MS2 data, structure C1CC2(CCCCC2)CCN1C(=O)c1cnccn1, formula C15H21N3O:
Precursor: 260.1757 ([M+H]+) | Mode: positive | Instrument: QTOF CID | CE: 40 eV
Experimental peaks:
(260.176, 170)
(136.051, 180)
(124.051, 76)
(109.102, 56)
(107.025, 429)
(95.086, 139)
(81.070, 129)
(79.029, 1000)
CCS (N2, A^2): 160.6
